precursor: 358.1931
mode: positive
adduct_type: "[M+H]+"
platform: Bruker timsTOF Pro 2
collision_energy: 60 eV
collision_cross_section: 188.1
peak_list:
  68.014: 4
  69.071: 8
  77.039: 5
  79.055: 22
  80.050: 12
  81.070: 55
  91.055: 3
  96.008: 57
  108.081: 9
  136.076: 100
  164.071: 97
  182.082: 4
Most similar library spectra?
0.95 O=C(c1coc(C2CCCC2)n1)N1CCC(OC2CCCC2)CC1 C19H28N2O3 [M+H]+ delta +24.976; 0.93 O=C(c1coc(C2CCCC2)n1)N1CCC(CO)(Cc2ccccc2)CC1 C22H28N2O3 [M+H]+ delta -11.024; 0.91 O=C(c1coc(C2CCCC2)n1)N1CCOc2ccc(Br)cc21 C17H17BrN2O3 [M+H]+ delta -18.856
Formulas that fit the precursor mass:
C14H30Cl2FN5 (-1.1 ppm), C20H24FN3O2 (+1.6 ppm), C15H25ClFN7 (+4.0 ppm); 48 CHNOPSFCl formulas within 10 ppm
So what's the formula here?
C20H24FN3O2
Write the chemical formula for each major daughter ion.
164.071 C9H10NO2+; 136.076 C8H10NO+; 108.081 C7H10N+; 96.008 C4H2NO2+; 80.050 C5H6N+
Substructures:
amide; aniline nitrogen; benzene ring; piperidine; aryl fluoride
Top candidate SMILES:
O=C(c1coc(C2CCCC2)n1)N1CCC(Nc2ccc(F)cc2)CC1
